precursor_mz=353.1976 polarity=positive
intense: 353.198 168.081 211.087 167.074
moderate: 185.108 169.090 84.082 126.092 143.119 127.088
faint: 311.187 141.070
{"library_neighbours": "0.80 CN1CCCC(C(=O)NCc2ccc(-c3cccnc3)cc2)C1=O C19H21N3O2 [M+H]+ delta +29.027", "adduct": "[M+H]+", "candidate_formulas": "C20H24N4O2 (+1.1 ppm), C13H29FN6S2 (+6.8 ppm), C18H23F3N4 (+8.1 ppm), C8H21F5N10 (+9.2 ppm); 40 CHNOPSFCl formulas within 10 ppm", "formula": "C20H24N4O2", "fragments": "211.087 C13H11N2O+, 185.108 C12H13N2+, 169.090 C12H11N+, 168.081 C12H10N+, 167.074 C12H9N+, 143.119 C7H15N2O+, 126.092 C7H12NO+, 84.082 C5H10N+", "diagnostic_ions": "84.082 = tetrahydropyridinium (piperidine type)", "smiles": "CC(=O)N1CCC(NC(=O)NCc2cccc(-c3cccnc3)c2)CC1", "name": "3-(1-acetylpiperidin-4-yl)-1-{[3-(pyridin-3-yl)phenyl]methyl}urea", "instrument": "Bruker timsTOF Pro 2", "collision_energy": "20/40/60 eV combined", "ccs": "178.4"}
